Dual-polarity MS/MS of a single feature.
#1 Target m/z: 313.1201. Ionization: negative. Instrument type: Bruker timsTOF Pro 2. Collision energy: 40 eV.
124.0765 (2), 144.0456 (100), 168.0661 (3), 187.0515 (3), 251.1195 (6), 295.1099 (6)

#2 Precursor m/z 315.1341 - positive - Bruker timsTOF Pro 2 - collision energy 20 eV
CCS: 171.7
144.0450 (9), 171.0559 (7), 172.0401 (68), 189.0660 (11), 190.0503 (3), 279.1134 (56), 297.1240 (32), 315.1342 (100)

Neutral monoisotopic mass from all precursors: 314.1274 from 313.1201 as [M-H]-, 314.1268 from 315.1341 as [M+H]+.
Candidate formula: C17H18N2O4
Which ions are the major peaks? from the [M-H]- precursor, 295.1099 C17H15N2O3-; 251.1195 C16H15N2O-; 187.0515 C10H7N2O2-; 168.0661 C8H10NO3-; 144.0456 C9H6NO-
Give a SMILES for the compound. O=C(NC1CCCC(C(=O)O)C1)c1cc2ccccc2c(=O)[nH]1
